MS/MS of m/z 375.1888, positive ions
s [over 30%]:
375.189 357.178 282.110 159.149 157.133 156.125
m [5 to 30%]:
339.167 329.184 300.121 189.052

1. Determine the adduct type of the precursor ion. [M+H]+
2. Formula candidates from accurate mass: C18H25F3N2O3 (-0.5 ppm), C12H27FN4O8 (+0.6 ppm), C18H28ClF5 (+4.2 ppm), C13H29ClF2N6S (-4.2 ppm); 36 CHNOPSFCl formulas within 5 ppm
3. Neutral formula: C18H25F3N2O3
4. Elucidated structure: C1(C)CN(C(=O)C(C)(O)c2ccccc2C(F)(F)F)CCN1CC(C)O
5. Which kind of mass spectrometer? Orbitrap ID-X
6. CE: NCE 30%
